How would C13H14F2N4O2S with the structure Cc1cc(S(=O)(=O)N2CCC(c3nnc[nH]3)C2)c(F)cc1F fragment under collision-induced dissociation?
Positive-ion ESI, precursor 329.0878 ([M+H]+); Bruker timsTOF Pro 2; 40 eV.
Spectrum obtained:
strong [above 30% of base peak] at m/z 96.056 110.059 137.083 190.998 127.036 [C7H5F2+] 143.031.
medium [5-30%] at m/z 201.045 70.041 [C2H4N3+].
CCS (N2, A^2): 172.7
